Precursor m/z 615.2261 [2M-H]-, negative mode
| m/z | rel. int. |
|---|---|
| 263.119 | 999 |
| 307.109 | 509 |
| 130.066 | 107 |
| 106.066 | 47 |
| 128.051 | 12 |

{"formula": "C18H16N2O3", "groups": "carboxylic acid, amide, benzene ring, indole", "smiles": "O=C(O)Cc1cccc(NC(=O)Cc2c[nH]c3ccccc23)c1", "instrument": "Bruker timsTOF Pro 2", "collision_energy": "stepped 20/40/60 eV", "ccs": "228.3"}
